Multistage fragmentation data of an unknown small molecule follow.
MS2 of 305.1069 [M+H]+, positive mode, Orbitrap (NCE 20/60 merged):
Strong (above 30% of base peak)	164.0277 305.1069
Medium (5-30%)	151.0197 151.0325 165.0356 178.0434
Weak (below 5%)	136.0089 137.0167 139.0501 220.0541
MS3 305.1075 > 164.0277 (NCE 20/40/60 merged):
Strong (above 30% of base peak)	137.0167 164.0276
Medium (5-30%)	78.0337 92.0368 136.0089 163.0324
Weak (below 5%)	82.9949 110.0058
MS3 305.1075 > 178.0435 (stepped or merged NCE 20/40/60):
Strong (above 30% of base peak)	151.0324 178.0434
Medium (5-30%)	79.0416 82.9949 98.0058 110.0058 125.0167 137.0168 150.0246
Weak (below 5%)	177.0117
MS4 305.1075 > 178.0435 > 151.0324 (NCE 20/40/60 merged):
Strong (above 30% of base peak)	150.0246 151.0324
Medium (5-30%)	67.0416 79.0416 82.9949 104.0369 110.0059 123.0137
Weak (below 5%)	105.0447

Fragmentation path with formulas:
C14H17N4O2S+ -(C7H11NO2)-> C7H6N3S+
C14H17N4O2S+ -(C6H9NO2)-> C8H8N3S+ -(CHN)-> C7H7N2S+
- Elemental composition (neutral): C14H16N4O2S
- Structure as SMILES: C1CN(c2nc3cnccc3s2)CC(C(=O)NC2CC2)O1
